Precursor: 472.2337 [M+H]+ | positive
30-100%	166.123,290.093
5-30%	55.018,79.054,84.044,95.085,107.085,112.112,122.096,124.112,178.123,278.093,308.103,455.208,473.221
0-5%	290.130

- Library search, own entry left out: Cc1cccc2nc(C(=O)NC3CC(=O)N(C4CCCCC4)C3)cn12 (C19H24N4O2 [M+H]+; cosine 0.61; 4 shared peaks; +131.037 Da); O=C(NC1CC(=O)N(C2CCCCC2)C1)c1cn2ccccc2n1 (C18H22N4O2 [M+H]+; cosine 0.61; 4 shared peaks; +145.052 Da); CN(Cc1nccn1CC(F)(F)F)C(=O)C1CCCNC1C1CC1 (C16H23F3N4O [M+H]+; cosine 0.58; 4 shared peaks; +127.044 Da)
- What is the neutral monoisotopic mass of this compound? 471.2270
- From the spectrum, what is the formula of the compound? C27H29N5O3
- Number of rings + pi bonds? 16
- Groups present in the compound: amide, benzene ring, piperidine, pyrazole
- Which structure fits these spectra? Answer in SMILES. c1cccc(Oc2ccc(-c3nn4c(c3C(N)=O)NCCC4C3CCN(C(=O)C=C)CC3)cc2)c1
- So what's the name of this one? Zanubrutinib
- MS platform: Orbitrap ID-X
- CE: NCE 45
